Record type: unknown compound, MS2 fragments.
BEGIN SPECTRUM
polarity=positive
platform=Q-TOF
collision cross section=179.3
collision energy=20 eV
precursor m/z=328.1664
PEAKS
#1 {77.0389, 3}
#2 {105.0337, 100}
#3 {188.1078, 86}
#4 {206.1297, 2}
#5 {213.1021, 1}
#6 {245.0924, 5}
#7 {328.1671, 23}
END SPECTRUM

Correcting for [M+H]+, the parent compound comes out at 328.1664 - 1.0073 = 327.1591 Da.
formula_candidates=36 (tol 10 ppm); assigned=C18H21N3O3; error=+2.5 ppm; rdbe=10
Assign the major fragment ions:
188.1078 C12H14NO+, loss of C6H8N2O2
105.0337 C7H5O+, loss of C11H17N3O2; benzoyl
77.0389 C6H5+, loss of C12H17N3O3; phenyl
The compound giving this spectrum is 1-benzoyl-2-{5-[(2R)-oxolan-2-yl]-1,3,4-oxadiazol-2-yl}piperidine, C18H21N3O3, SMILES O=C(c1ccccc1)N1CCCCC1c1nnc(C2CCCO2)o1.
The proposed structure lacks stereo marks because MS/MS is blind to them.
